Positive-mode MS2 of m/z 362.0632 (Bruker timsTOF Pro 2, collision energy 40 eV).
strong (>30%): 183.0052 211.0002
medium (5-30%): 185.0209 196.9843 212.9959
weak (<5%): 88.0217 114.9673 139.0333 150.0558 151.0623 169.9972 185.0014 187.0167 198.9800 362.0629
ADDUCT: [M+H]+
FORMULA: C16H15N3O3S2
FRAGMENTS: 211.0002 C8H7N2OS2+, 196.9843 C7H5N2OS2+, 183.0052 C7H7N2S2+
SMILES: CN(C)c1nc2sc(C(=O)Nc3ccc4c(c3)OCCO4)cc2s1
